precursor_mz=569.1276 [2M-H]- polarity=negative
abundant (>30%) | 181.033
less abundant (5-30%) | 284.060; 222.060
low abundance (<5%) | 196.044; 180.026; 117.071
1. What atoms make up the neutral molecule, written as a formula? C12H15NO5S
2. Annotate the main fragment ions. 284.060 C12H14NO5S-; 222.060 C11H12NO2S-; 196.044 C9H10NO2S-; 181.033 C9H9O2S-
3. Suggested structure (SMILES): O=C(O)C(CO)NS(=O)(=O)c1ccc2c(c1)CCC2
4. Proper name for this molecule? 2-(2,3-dihydro-1H-indene-5-sulfonamido)-3-hydroxypropanoic acid
5. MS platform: Bruker timsTOF Pro 2
6. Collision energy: 60 eV
7. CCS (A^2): 215.7
